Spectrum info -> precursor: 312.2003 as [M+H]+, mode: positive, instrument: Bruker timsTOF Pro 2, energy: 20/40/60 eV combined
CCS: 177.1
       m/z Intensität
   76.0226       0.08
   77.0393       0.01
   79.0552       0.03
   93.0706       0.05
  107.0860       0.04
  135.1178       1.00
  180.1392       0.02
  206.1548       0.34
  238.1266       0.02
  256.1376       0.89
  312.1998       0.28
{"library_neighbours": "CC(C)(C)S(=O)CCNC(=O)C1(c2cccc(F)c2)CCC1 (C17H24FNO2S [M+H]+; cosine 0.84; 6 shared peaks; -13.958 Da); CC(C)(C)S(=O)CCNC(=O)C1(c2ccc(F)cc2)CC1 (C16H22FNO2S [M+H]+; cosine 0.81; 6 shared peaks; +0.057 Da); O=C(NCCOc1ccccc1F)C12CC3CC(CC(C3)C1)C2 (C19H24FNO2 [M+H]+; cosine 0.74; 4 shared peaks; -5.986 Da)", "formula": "C17H29NO2S", "fragments": "256.1376 C13H22NO2S+, 206.1548 C13H20NO+, 135.1178 C10H15+", "rdbe": "4", "groups": "amide", "smiles": "C1C2CC3CC1CC(C(=O)NCCS(=O)C(C)(C)C)(C2)C3"}
